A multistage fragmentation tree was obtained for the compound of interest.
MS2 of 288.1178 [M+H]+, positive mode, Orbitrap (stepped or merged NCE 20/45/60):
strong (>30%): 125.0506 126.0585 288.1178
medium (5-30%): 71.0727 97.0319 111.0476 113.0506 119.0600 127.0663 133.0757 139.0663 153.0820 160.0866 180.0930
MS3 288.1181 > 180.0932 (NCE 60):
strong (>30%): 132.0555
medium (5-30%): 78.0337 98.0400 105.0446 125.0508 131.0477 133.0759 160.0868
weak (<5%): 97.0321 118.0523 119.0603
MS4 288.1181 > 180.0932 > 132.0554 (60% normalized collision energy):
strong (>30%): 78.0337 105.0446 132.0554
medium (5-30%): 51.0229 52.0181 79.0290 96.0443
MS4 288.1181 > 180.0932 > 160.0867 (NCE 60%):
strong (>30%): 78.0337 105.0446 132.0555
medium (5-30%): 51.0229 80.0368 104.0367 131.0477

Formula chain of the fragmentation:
C12H19FN3O2S+ -(C3H8O2S)-> C9H11FN3+ -(C2H5F)-> C7H6N3+
C12H19FN3O2S+ -(C3H8O2S)-> C9H11FN3+ -(FH)-> C9H10N3+
Formula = C12H18FN3O2S
Smiles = CCS(=O)(=O)N1CCN(c2ccncc2F)C(C)C1
